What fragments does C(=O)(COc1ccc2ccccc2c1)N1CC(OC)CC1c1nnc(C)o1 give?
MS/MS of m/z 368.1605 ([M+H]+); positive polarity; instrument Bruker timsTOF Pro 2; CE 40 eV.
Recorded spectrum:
strong at m/z 129.071 [C10H9+]	157.066 [C11H9O+].
medium at m/z 100.077 [C5H10NO+]	127.055 [C10H7+]	167.086	181.066	195.081	224.106.
weak at m/z 68.051 [C4H6N+]	80.051 [C5H6N+]	86.061 [C4H8NO+]	123.056 [C6H7N2O+]	155.061	165.068	185.061 [C12H9O2+]	196.109 [C9H14N3O2+]	234.093 [C16H12NO+].
Ion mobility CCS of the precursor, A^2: 180.0
